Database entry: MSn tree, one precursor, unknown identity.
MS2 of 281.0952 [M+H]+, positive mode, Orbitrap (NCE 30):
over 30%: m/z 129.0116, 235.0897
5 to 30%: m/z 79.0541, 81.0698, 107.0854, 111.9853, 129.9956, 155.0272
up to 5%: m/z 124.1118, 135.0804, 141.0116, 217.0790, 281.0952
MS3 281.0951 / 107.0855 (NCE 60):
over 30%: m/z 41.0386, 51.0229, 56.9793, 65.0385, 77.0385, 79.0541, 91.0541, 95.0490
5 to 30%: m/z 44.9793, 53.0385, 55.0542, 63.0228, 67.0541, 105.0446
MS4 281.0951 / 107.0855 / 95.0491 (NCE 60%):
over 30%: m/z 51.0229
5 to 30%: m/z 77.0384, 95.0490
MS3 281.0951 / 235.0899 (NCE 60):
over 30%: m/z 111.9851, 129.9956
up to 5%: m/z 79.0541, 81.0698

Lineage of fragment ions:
C13H17N2O3S+, minus C5H6N2O3S gives C8H11+
C13H17N2O3S+, minus CH2O2 gives C12H15N2OS+
From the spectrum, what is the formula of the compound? C13H16N2O3S
Deduced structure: O=C(O)C1CC2CCCCC2N1C(=O)c1cscn1
